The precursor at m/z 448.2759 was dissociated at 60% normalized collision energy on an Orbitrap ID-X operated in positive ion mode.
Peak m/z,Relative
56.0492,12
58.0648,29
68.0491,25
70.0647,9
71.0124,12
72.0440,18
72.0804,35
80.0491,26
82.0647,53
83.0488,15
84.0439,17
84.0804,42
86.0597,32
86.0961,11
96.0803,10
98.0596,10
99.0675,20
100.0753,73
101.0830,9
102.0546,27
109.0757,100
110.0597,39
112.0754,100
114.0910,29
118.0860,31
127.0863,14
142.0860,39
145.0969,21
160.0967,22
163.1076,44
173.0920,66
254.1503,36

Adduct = [M+H]+
Formula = C19H37N5O7
Np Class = Carbohydrates; Polyols; Amino cyclitols
Smiles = CNC1C(O)C(OC2C(N)CC(N)C(OC3OC(CN)=CCC3N)C2O)OCC1(C)O
Name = sisomicin
